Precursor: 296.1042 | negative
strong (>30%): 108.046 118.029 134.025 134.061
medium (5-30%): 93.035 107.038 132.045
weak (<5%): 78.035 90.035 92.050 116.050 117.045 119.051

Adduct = [M-H]-
Formula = C16H15N3O3
Fragments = 134.061 C8H8NO-; 134.025 C7H4NO2-; 132.045 C8H6NO-; 118.029 C7H4NO-; 108.046 C6H6NO-; 107.038 C6H5NO-; 92.050 C6H6N-; 90.035 C6H4N-
Groups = amide; benzene ring; pyridine
Smiles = CC(C(=O)NCc1cccnc1)n1c(=O)oc2ccccc21
Instrument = Bruker timsTOF Pro 2
Collision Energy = 60 eV
Ccs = 167.7
